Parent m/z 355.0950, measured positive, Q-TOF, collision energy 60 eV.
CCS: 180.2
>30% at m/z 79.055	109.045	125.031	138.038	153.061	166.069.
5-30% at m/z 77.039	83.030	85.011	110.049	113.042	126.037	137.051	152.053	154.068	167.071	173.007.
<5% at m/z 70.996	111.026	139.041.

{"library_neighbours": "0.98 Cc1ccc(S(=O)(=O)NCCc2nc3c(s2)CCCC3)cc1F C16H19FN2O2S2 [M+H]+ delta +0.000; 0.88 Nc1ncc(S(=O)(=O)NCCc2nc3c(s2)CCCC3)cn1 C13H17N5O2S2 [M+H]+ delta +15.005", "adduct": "[M+H]+", "neutral_mass": "354.0872", "formula": "C16H19FN2O2S2", "fragments": "166.069 C9H12NS+; 154.068 C8H12NS+; 153.061 C8H11NS+; 152.053 C8H10NS+; 138.038 C7H8NS+; 126.037 C6H8NS+; 109.045 C7H6F+; 77.039 C6H5+", "smiles": "Cc1ccc(F)c(S(=O)(=O)NCCc2nc3c(s2)CCCC3)c1"}
